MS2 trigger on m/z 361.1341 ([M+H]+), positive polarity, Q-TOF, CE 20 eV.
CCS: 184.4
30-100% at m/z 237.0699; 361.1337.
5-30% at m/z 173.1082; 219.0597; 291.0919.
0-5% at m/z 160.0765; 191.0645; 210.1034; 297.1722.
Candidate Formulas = C17H20N4O3S (+3.4 ppm), C12H20F4N4O2S (+7.0 ppm), C13H24Cl2F2N4O (-7.5 ppm), C17H23F2O4P (-9.4 ppm), C17H17FN4O4 (+9.6 ppm); 96 CHNOPSFCl formulas within 10 ppm
Formula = C17H20N4O3S
Fragments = 291.0919 C13H15N4O2S+, 237.0699 C11H13N2O2S+, 219.0597 C11H11N2OS+, 173.1082 C11H13N2+
Rdbe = 10
Name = 3-({[1-(3,5-dimethylphenyl)-1H-imidazol-2-yl]sulfonyl}methyl)-5-propyl-1,2,4-oxadiazole
Smiles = CCCc1nc(CS(=O)(=O)c2nccn2-c2cc(C)cc(C)c2)no1
